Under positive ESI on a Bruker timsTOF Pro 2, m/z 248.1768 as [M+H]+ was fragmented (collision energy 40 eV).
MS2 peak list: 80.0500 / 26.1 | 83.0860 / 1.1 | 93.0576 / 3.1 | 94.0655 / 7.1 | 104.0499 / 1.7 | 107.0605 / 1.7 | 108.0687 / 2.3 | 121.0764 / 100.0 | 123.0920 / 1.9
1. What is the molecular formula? C14H21N3O
2. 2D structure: CN(Cc1ccncc1)C(=O)NC1CCCCC1
